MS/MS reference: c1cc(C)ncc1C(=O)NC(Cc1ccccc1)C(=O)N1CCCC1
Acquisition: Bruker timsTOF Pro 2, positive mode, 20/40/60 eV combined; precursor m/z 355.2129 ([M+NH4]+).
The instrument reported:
88.0769 18; 107.0240 20; 130.0658 33 C9H8N+; 149.0713 19 C8H9N2O+; 157.0769 19 C10H9N2+; 185.0716 62 C11H9N2O+; 268.1453 33 C16H18N3O+; 355.2136 100
CCS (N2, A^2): 190.5
